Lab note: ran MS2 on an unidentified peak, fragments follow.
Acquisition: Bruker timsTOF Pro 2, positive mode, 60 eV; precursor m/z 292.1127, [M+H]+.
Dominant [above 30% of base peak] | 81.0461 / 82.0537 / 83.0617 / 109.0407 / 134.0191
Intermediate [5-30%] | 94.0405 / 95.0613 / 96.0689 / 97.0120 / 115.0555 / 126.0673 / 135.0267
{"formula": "C14H17N3O2S", "groups": "amide, thiophene, imidazole", "smiles": "C(NC(=O)c1cncn1C)C1(C)OCCc2sccc21"}
